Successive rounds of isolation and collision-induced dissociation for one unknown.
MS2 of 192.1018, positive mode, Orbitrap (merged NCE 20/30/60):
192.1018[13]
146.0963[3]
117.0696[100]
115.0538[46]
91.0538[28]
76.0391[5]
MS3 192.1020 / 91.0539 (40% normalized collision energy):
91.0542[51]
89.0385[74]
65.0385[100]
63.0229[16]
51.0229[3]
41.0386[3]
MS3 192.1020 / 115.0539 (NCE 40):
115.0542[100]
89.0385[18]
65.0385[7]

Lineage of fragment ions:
C11H14NO2+, minus C4H7NO2 gives C7H7+
C11H14NO2+, minus C2H7NO2 gives C9H7+
adduct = [M+H]+
formula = C11H13NO2
smiles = O=C(O)CNC1Cc2ccccc2C1
